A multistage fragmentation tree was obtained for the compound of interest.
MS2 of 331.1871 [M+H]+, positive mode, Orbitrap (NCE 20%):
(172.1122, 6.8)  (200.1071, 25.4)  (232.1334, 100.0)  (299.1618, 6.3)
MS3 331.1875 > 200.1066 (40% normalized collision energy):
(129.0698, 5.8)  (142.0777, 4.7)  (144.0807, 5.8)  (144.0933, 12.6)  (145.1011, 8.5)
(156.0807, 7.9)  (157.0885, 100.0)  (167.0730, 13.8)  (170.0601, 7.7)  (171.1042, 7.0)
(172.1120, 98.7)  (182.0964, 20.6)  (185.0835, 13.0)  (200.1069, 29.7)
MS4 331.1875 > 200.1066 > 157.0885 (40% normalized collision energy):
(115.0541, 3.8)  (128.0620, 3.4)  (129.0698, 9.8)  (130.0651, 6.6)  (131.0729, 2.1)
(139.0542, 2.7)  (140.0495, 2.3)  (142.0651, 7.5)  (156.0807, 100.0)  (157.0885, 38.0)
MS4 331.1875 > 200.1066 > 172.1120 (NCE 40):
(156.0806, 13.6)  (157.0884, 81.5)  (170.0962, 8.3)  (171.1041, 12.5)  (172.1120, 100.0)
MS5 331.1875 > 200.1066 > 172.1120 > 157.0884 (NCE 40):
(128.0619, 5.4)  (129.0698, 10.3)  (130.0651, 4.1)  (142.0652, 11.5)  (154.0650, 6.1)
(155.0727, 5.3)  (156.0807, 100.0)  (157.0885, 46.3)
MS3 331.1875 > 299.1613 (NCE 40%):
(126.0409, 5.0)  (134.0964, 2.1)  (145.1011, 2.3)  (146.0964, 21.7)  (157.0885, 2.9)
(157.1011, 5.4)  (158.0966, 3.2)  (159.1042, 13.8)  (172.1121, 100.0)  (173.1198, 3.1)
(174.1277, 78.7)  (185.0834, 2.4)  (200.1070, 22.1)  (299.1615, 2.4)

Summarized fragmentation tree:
C16H23N6O2+ -(C3H9N5O)-> C13H14NO+ -(C2H3O)-> C11H11N+
C16H23N6O2+ -(C3H9N5O)-> C13H14NO+ -(CO)-> C12H14N+ -(CH3)-> C11H11N+
C16H23N6O2+ -(CH4O)-> C15H19N6O+
formula: C16H22N6O2
name: methyl 7,9-dimethyl-5-((2-methyl-2H-tetrazol-5-yl)amino)-2,3,4,5-tetrahydro-1H-benzo[b]azepine-1-carboxylate
smiles: COC(=O)N1CCCC(Nc2nnn(C)n2)c2cc(C)cc(C)c21
